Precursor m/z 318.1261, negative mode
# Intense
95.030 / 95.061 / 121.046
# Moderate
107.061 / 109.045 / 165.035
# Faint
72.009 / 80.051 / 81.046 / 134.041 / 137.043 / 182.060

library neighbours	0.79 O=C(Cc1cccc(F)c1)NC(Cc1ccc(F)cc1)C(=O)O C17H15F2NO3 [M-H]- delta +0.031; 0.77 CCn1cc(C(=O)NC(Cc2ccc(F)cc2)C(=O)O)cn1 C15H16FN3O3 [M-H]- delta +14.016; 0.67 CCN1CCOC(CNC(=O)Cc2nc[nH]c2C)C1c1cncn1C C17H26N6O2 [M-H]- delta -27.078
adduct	[M-H]-
neutral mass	319.1332
candidate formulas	C16H18FN3O3 (+0.5 ppm), C8H22FN5O5S (+2.5 ppm), C9H23F2N5OS2 (+6.8 ppm), C9H21N9S2 (-8.6 ppm), C12H24ClF2NO4 (-8.8 ppm); 43 CHNOPSFCl formulas within 10 ppm
formula	C16H18FN3O3
smiles	Cc1cc(C)n(CC(=O)NC(Cc2ccc(F)cc2)C(=O)O)n1
name	2-[2-(3,5-dimethyl-1H-pyrazol-1-yl)acetamido]-3-(4-fluorophenyl)propanoic acid
instrument	Bruker timsTOF Pro 2
collision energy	60 eV
ccs	184.7
